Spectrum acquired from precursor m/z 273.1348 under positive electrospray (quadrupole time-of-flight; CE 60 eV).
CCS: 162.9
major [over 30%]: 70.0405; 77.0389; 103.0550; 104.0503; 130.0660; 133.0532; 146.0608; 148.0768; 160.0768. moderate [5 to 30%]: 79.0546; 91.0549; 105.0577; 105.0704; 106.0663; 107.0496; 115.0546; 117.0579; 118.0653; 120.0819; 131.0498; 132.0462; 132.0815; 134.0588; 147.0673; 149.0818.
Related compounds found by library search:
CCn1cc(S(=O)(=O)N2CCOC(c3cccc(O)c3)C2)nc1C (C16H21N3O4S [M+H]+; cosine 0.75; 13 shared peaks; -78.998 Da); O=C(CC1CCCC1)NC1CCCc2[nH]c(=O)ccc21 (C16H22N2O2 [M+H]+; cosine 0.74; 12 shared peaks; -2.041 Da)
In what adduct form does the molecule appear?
[M+H]+
Predicted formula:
C14H16N4O2
Which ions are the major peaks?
148.0768 C9H10NO+; 133.0532 C6H5N4+; 103.0550 C8H7+; 77.0389 C6H5+; 70.0405 C2H4N3+
m/z 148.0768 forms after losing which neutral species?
C5H7N3O
Notable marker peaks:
77.0389 = phenyl
Groups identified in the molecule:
amide; phenol; benzene ring
Putative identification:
1-(8-hydroxy-1,2,3,4-tetrahydroquinolin-1-yl)-2-(1H-1,2,4-triazol-1-yl)propan-1-one
Output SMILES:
CC(C(=O)N1CCCc2cccc(O)c21)n1cncn1
